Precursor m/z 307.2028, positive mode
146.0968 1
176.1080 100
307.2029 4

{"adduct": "[M+H]+", "neutral_mass": "306.1943", "candidate_formulas": "C14H27FN2O4 (+0.1 ppm), C16H31ClO3 (-2.1 ppm), C17H26N2O3 (+3.9 ppm), C22H26O (-9.3 ppm); 15 CHNOPSFCl formulas within 10 ppm", "formula": "C17H26N2O3", "precursor_ion": "C17H27N2O3+", "rdbe": "6", "groups": "alcohol; secondary amine; aniline nitrogen; benzene ring; morpholine", "smiles": "OC1(CNCc2ccccc2N2CCOCC2)CCOCC1", "instrument": "Bruker timsTOF Pro 2", "collision_energy": "20 eV"}
